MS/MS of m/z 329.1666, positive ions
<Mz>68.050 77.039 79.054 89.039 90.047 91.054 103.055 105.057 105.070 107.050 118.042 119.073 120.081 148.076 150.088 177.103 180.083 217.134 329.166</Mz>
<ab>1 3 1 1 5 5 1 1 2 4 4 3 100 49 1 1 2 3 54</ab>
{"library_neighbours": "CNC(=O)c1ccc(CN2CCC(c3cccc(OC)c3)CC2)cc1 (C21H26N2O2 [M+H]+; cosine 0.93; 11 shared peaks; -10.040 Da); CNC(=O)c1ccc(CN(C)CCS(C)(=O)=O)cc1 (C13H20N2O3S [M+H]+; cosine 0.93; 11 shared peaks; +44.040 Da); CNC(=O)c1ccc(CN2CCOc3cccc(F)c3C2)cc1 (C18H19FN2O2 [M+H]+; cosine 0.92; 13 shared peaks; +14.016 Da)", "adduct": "[M+H]+", "formula": "C19H21FN2O2", "precursor_ion": "C19H22FN2O2+", "fragments": "120.081 C8H10N+, 118.042 C8H6O+, 107.050 C7H7O+, 91.054 C7H7+, 90.047 C7H6+", "rdbe": "10", "groups": "amide, tertiary amine, benzene ring, pyrrolidine, aryl fluoride", "smiles": "CNC(=O)c1ccc(CN2CCC(Oc3ccc(F)cc3)C2)cc1", "instrument": "Bruker timsTOF Pro 2", "collision_energy": "stepped 20/40/60 eV", "ccs": "184.7"}
